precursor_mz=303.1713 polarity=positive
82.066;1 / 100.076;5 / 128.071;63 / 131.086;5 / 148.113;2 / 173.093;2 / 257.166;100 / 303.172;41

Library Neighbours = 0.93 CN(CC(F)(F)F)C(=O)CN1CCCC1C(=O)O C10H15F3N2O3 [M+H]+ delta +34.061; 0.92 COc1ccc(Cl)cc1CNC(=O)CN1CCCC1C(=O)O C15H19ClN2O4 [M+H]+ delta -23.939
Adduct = [M+H]+
Formula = C17H22N2O3
Fragments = 257.166 C16H21N2O+, 131.086 C10H11+, 128.071 C6H10NO2+
Neutral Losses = CH2O2 (formic acid (or H2O + CO)) to 257.166
Smiles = O=C(CN1CCCC1C(=O)O)NCC1(c2ccccc2)CC1
Instrument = Bruker timsTOF Pro 2
Collision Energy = 20 eV
Ccs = 173.3
